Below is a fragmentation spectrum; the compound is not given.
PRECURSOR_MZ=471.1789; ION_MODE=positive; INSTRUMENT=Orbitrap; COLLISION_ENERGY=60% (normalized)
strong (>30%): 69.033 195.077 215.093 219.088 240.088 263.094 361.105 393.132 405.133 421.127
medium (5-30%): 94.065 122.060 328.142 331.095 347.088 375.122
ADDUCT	[M+H]+
FORMULA	C22H23FN6O5
SMILES	COc1cc(Nc2ncc(F)c(Nc3ccc4c(n3)NC(=O)C(C)(C)O4)n2)cc(OC)c1OC
